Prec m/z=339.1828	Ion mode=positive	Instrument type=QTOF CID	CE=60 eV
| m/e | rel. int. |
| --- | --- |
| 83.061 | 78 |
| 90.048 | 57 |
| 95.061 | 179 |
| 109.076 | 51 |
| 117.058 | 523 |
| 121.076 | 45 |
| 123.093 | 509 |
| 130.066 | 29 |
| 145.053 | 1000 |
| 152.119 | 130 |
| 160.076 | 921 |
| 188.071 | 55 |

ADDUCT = [M+H]+
PRECURSOR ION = C19H23N4O2+
FRAGMENTS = 160.076 C10H10NO+; 152.119 C8H14N3+; 123.093 C7H11N2+; 117.058 C8H7N+; 95.061 C5H7N2+
DIAGNOSTIC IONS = 130.066 = indolylmethyl (quinolinium)
FORMULA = C19H22N4O2
RDBE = 11
GROUPS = amide; methoxy; benzene ring; indole; pyrrolidine; imidazole
NAME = 2-(5-methoxy-1H-indol-3-yl)-1-[3-(1-methyl-1H-imidazol-2-yl)pyrrolidin-1-yl]ethan-1-one
SMILES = COc1ccc2[nH]cc(CC(=O)N3CCC(c4nccn4C)C3)c2c1
